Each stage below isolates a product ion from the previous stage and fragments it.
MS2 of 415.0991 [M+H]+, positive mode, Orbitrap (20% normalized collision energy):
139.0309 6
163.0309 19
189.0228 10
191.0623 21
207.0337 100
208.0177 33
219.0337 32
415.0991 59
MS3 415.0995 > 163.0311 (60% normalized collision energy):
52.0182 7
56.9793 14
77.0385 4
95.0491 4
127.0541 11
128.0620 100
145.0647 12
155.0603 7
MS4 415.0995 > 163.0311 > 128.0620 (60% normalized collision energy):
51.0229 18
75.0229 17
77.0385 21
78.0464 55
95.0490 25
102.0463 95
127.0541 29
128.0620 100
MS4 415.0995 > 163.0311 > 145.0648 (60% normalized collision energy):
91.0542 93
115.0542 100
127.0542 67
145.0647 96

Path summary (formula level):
C20H20ClN4O2S+ -(C10H12N4O2S)-> C10H8Cl+ -(Cl)-> C10H8+
FORMULA: C20H19ClN4O2S
SMILES: O=C(NCC1(c2cccc(Cl)c2)CCOCC1)c1csc(-c2cnccn2)n1
